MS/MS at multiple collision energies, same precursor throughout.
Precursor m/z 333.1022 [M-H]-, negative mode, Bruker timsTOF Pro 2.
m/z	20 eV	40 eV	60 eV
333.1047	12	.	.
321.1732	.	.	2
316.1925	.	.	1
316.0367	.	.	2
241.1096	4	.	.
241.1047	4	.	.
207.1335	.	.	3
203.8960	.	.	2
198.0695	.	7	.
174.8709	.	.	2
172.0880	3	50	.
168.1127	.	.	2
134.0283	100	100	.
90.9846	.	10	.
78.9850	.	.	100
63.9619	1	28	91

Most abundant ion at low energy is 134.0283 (C4H8NO2S-); at high energy it is 78.9850 (CH3O2S-).
{"fragments": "172.0880 C10H10N3-; 134.0283 C4H8NO2S-; 90.9846 C2H3O2S-; 78.9850 CH3O2S-; 63.9619 O2S-", "formula": "C15H18N4O3S", "smiles": "Cc1c(NC(=O)N2CCS(=O)(=O)CC2)cnn1-c1ccccc1"}
